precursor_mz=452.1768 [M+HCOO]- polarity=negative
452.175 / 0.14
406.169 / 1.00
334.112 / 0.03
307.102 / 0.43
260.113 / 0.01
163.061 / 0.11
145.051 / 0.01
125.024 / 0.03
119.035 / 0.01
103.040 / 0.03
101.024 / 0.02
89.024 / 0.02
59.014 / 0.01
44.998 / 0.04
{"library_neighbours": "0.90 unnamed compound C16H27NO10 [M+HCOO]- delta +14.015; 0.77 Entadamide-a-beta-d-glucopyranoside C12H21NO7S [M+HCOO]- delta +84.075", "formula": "C17H29NO10", "precursor_ion": "C18H30NO12-", "fragments": "163.061 C6H11O5-; 125.024 C6H5O3-; 44.998 CHO2-", "class": "Organic oxygen compounds > Organooxygen compounds > Carbohydrates and carbohydrate conjugates", "smiles": "C1(O)C(O)C(COC2OC(C)C(O)C(O)C2O)OC(OC(C#N)C(C)C)C1O", "instrument": "Orbitrap ID-X", "collision_energy": "NCE 15"}
